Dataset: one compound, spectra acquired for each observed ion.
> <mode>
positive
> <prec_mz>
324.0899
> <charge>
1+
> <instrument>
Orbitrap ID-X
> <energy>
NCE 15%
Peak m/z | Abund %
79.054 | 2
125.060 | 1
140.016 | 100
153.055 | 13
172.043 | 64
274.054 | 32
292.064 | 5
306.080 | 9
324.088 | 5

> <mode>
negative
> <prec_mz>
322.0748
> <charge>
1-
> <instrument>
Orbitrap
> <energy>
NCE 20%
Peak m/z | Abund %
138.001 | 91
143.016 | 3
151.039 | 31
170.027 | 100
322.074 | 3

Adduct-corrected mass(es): 323.0826 from 324.0899 as [M+H]+, 323.0821 from 322.0748 as [M-H]-.
What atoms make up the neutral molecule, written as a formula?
C15H17NO5S
Which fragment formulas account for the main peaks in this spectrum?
from the [M-H]- precursor, 170.027 C7H8NO2S-, 151.039 C8H7O3-, 138.001 C6H4NOS-
Best-matching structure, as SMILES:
C(=O)(O)C1CC=CCC1C(=O)Nc1sc(C)cc1C(=O)OC
